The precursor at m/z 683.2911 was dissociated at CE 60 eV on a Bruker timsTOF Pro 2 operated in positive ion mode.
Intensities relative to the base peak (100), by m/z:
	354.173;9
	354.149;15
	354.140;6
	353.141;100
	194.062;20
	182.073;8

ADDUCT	[2M+Na]+
NEUTRAL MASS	330.1514
PRECURSOR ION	C34H44N8NaO2S2+
FRAGMENTS	353.141 C17H22N4NaOS+; 194.062 C8H13NNaOS+
FORMULA	C17H22N4OS
RDBE	9
GROUPS	amide; thioether; benzene ring; piperidine
SMILES	Cc1ccccc1-n1cnnc1SCC(=O)N1CCCC(C)C1
NAME	2-{[4-(2-methylphenyl)-4H-1,2,4-triazol-3-yl]sulfanyl}-1-(3-methylpiperidin-1-yl)ethan-1-one
